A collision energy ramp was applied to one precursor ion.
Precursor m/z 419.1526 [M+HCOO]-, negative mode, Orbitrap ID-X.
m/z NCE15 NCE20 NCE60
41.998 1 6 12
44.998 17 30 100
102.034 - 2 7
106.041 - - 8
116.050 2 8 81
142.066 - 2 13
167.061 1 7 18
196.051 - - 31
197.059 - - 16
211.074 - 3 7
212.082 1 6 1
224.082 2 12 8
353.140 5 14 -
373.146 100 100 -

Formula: C22H19FN4O
Smiles: Cn1ccnc1C(NC(=O)C1CC1c1ccc(C#N)cc1)c1ccccc1F
